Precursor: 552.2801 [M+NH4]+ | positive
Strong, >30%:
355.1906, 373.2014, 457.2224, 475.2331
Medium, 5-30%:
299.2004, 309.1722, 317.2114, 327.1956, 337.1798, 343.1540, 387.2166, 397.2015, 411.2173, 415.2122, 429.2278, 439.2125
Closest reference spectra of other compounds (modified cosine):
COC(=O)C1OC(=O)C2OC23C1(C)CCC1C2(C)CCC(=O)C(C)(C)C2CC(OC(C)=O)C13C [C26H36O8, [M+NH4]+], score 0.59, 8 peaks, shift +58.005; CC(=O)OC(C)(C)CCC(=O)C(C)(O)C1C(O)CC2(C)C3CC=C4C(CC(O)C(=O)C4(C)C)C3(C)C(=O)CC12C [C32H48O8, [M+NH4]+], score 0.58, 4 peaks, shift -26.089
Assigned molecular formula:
C28H38O10
Main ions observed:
475.2331 C26H35O8+; 457.2224 C26H33O7+; 439.2125 C26H31O6+; 429.2278 C25H33O6+; 373.2014 C22H29O5+; 355.1906 C22H27O4+; 343.1540 C20H23O5+; 317.2114 C20H29O3+
The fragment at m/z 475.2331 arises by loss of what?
C2H7NO2
Class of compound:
Steroid lactones
Which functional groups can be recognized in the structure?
ester, lactone, ketone, alcohol, methoxy
Structure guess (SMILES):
O=C1C(C)(C(=O)OC)OC(=O)C2C1(C)C(=C)CC1C3(C)C(O)CC(=O)C(C)(C)C3C(O)C(OC(C)=O)C21C
MS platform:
Orbitrap ID-X
Which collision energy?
NCE 20%
